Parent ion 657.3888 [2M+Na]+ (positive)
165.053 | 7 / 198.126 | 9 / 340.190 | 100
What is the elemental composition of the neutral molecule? C19H27NO3. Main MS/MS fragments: 198.126 C12H17NNa+; 165.053 C7H10NaO3+. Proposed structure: CC(C)(CC(=O)O)CC(=O)N1CC(C)(C)CC1c1ccccc1. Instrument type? Bruker timsTOF Pro 2. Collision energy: 40 eV. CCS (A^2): 253.9.
